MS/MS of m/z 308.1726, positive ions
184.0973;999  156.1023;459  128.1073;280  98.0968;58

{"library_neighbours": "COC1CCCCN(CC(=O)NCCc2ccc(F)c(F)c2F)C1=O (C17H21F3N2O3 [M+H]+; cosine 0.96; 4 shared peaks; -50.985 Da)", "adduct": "[M+H]+", "neutral_mass": "307.1644", "candidate_formulas": "C12H26N3O4P (-2.5 ppm), C14H21N5O3 (+2.9 ppm), C11H22F5N3O (-9.7 ppm); 15 CHNOPSFCl formulas within 10 ppm", "formula": "C14H21N5O3", "name": "3-methoxy-1-(2-oxo-2-{5H,6H,7H,8H-[1,2,4]triazolo[1,5-a]pyrazin-7-yl}ethyl)azepan-2-one", "smiles": "COC1CCCCN(CC(=O)N2CCn3ncnc3C2)C1=O", "instrument": "Bruker timsTOF Pro 2", "collision_energy": "20 eV", "ccs": "237.3"}
